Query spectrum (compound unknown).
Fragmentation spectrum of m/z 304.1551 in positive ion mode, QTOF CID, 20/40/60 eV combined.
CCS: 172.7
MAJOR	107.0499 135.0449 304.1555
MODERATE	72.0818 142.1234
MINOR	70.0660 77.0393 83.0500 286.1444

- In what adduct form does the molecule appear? [M+H]+
- Suggest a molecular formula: C17H21NO4
- What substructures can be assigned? carboxylic acid, amide, benzene ring
- Write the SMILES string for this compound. O=C(O)c1ccc(CC(=O)N(CC2CCOC2)C2CC2)cc1
- Putative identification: 4-({cyclopropyl[(oxolan-3-yl)methyl]carbamoyl}methyl)benzoic acid
